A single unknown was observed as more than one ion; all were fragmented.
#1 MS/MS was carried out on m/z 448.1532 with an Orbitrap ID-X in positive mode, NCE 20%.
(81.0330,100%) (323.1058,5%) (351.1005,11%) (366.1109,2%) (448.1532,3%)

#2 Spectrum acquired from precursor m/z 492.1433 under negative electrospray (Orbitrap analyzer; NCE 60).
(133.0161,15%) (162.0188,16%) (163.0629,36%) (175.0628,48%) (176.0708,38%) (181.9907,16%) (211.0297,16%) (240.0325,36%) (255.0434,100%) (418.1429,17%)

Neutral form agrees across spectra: 447.1459 from 448.1532 as [M+H]+; 447.1451 from 492.1433 as [M+HCOO]-.
FORMULA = C21H25N3O6S
FRAGMENTS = from the [M+H]+ precursor, 351.1005 C16H19N2O5S+, 323.1058 C15H19N2O4S+, 81.0330 C5H5O+
SMILES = CCC1Oc2ccc(S(=O)(=O)N3CCC(C(=O)NCc4ccco4)CC3)cc2NC1=O
NAME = 1-[(2-ETHYL-3-OXO-3,4-DIHYDRO-2H-1,4-BENZOXAZIN-6-YL)SULFONYL]-N-[(FURAN-2-YL)METHYL]PIPERIDINE-4-CARBOXAMIDE
